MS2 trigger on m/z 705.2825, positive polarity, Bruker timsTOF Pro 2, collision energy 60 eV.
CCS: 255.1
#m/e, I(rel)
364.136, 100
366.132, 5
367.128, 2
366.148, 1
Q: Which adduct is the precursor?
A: [2M+Na]+
Q: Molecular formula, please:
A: C17H24FNO3S
